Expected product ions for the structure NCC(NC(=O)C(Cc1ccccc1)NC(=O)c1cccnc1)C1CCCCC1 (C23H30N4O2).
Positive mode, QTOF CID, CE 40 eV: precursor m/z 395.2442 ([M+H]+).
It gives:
S [> 30 %]: 106.030 [C6H4NO+], 225.103 [C14H13N2O+]
M [5–30 %]: 78.035 [C5H4N+], 109.102 [C8H13+], 120.082 [C8H10N+], 126.128 [C8H16N+], 252.113 [C15H14N3O+], 377.235 [C23H29N4O+]
CCS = 201.8
